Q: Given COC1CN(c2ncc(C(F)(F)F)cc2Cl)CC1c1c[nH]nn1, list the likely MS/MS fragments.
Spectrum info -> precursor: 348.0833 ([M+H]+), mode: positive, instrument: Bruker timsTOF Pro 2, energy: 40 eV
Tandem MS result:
**>30%** 80.0501, 92.0501, 179.9831 [C6H2ClF3N+], 209.0095 [C7H5ClF3N2+], 221.0101 [C8H5ClF3N2+], 247.0254 [C10H7ClF3N2+], 259.0255 [C11H7ClF3N2+], 261.0409 [C11H9ClF3N2+], 271.0248
**5-30%** 82.0658 [C5H8N+], 108.0689, 220.0125, 224.0567 [C11H6N5O+], 225.0628 [C11H8F3N2+], 234.0198, 235.0245 [C9H7ClF3N2+], 252.0750, 253.0355 [C9H9ClF3N2O+], 262.0379, 316.0580 [C12H10ClF3N5+]
Collision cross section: 171.0
